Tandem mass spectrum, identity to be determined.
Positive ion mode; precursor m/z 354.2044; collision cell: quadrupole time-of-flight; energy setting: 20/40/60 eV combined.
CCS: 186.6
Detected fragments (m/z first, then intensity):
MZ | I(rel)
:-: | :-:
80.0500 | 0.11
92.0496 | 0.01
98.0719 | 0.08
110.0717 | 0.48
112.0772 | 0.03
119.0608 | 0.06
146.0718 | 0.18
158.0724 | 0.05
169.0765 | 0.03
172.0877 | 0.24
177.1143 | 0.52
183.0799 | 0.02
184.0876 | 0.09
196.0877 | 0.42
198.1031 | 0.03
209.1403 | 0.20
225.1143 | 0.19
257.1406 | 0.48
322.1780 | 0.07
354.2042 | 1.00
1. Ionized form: [M+H]+
2. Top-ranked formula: C18H23N7O
3. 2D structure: N1(Cc2nnc(C)n2C)CC(OC)CC1c1nc(-c2cccnc2)c[nH]1
